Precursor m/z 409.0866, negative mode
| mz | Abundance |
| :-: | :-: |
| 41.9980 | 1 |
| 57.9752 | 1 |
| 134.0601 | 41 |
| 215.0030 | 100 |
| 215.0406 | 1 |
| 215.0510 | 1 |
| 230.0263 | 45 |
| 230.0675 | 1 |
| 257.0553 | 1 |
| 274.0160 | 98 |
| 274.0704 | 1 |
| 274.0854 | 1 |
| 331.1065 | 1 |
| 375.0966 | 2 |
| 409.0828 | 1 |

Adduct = [M-H]-
Neutral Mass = 410.0936
Candidate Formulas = C21H18N2O5S (+0.6 ppm), C29H14O3 (-1.0 ppm), C17H21ClF2O7 (-1.2 ppm), C13H26Cl2F2N4S2 (-1.3 ppm), C14H13ClF2N10O (+2.0 ppm); 120 CHNOPSFCl formulas within 5 ppm
Formula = C21H18N2O5S
Smiles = COc1ccc(-c2ccc(C(=O)O)o2)c(NC(=S)NC(=O)c2ccccc2C)c1
Instrument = Orbitrap ID-X
Collision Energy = NCE 15%
